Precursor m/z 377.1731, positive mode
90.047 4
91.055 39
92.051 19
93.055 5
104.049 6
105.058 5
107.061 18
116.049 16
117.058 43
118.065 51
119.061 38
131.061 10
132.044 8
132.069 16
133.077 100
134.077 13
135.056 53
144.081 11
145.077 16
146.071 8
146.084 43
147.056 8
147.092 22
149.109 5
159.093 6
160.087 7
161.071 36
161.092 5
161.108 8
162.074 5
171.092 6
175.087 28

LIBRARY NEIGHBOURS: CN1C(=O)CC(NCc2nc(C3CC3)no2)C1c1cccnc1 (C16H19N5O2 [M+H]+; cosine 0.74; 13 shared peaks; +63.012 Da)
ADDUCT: [M+H]+
FORMULA: C20H20N6O2
FRAGMENTS: 135.056 C7H7N2O+, 133.077 C8H9N2+, 118.065 C8H8N+
NAME: 3,3-dimethyl-4-{2-[5-(2-methylphenyl)-2H-1,2,3,4-tetrazol-2-yl]acetyl}-1,2,3,4-tetrahydroquinoxalin-2-one
SMILES: c1(-c2ccccc2C)nnn(CC(=O)N2c3ccccc3NC(=O)C2(C)C)n1
INSTRUMENT: Bruker timsTOF Pro 2
COLLISION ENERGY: 60 eV
CCS: 194.4
